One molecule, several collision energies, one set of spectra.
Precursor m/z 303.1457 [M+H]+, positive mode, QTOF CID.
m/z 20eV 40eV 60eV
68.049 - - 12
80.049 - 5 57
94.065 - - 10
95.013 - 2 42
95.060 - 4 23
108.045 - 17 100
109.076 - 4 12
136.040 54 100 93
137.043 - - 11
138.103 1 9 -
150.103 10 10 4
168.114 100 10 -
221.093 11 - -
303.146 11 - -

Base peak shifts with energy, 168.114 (C8H14N3O+) first, then 108.045 (C6H6NO+) at the top of the ramp.
Fragments: 221.093 C11H13N2O3+, 168.114 C8H14N3O+, 150.103 C8H12N3+, 136.040 C7H6NO2+, 109.076 C6H9N2+, 108.045 C6H6NO+, 95.060 C5H7N2+, 95.013 C5H3O2+
Formula: C15H18N4O3
Smiles: c1(O)ccc(C(=O)NC2CCOC2c2cnn(C)c2)c(C)n1
